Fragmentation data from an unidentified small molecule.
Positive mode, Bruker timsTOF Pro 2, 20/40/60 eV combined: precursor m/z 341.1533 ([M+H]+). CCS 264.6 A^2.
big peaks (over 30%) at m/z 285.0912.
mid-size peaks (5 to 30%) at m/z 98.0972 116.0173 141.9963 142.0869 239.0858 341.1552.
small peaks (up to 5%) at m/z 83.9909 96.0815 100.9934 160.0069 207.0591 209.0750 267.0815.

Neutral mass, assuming [M+H]+: 341.1533 - 1.0073 = 340.1460 Da.
Note: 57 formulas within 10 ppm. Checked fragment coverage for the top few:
C16H24N2O4S +1.0 ppm, 99%
C14H26F2N2OS2 +1.7 ppm, 76%
C11H25ClN6O2S +3.5 ppm, 81%
C10H25N6O3PS +4.0 ppm, 99%
Equal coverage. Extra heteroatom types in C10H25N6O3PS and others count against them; C16H24N2O4S stands (+1.0 ppm, RDBE 6).
Proposed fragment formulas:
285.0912 C12H17N2O4S+, loss of butene (C4H8)
239.0858 C11H15N2O2S+, loss of C5H10O2
142.0869 C7H12NO2+, loss of C9H13NO2S
141.9963 C5H4NO2S+, loss of C11H21NO2
116.0173 C4H6NOS+, loss of C12H19NO3
100.9934 C3H3NOS+, loss of C13H22NO3
98.0972 C6H12N+, loss of C10H13NO4S
83.9909 C3H2NS+, loss of C13H23NO4
These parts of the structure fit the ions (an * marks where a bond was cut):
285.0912 *OC(=O)C1C(C)CCCN1C(=O)c1cc(OC)ns1
239.0858 *C1C(C)CCCN1C(=O)c1cc(OC)ns1
142.0869 *OC(=O)C1C(C)CCCN1*
141.9963 *C(=O)c1cc(OC)ns1
Answer: C16H24N2O4S, COc1cc(C(=O)N2CCCC(C)C2C(=O)OC(C)(C)C)sn1
